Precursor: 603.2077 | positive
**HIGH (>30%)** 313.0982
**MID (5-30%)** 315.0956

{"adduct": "[2M+Na]+", "neutral_mass": "290.1089", "formula": "C15H18N2O2S", "precursor_ion": "C30H36N4NaO4S2+", "fragments": "313.0982 C15H18N2NaO2S+", "instrument": "Bruker timsTOF Pro 2", "collision_energy": "20 eV", "ccs": "239.7"}
